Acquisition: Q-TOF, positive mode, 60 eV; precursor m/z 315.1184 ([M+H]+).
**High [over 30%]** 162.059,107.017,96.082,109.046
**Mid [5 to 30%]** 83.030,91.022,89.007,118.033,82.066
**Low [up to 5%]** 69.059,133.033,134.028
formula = C14H19FN2O3S
smiles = O=C(CN1CCCS(=O)(=O)CC1)NCc1ccccc1F
